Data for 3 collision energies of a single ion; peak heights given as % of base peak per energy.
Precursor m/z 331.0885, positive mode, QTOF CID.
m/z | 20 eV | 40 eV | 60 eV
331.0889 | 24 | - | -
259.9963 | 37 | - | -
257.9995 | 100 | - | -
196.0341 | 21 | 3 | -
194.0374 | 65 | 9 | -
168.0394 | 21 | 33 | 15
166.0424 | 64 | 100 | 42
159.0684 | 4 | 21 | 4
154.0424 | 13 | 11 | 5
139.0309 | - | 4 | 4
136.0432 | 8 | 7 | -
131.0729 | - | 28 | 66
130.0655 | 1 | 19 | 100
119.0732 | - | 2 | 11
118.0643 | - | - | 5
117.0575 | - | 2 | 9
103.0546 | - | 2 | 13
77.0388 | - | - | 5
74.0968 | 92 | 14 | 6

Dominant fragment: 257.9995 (C10H9ClNO3S+) at low energy, 130.0655 (C9H8N+) at high energy.
Precursor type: [M+H]+. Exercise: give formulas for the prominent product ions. 257.9995 C10H9ClNO3S+; 194.0374 C10H9ClNO+; 166.0424 C9H9ClN+; 154.0424 C8H9ClN+; 131.0729 C9H9N+; 130.0655 C9H8N+; 119.0732 C8H9N+; 103.0546 C8H7+. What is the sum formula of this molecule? C14H19ClN2O3S. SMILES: CCN(CC)S(=O)(=O)CC(=O)N1CCc2ccc(Cl)cc21.
